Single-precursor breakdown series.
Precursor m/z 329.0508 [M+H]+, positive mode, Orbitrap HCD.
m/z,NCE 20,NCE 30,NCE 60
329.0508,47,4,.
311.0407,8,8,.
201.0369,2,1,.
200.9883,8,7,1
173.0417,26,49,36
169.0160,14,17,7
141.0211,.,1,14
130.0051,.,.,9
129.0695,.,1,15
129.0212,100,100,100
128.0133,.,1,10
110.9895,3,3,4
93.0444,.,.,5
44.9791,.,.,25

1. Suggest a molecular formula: C17H13ClN2OS
2. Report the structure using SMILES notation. O=C(CSc1ccc2ccccc2c1)Nc1ccc(Cl)cn1
